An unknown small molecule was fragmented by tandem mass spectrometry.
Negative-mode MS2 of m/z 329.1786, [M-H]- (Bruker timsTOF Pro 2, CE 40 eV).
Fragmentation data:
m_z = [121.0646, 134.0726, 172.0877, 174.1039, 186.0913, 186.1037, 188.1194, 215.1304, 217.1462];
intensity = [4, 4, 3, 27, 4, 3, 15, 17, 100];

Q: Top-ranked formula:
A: C18H23FN4O
Q: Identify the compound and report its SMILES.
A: O=C(C(F)=C1CCC1)N1CC(c2nc(C3CC3)n[nH]2)C(C2CC2)C1
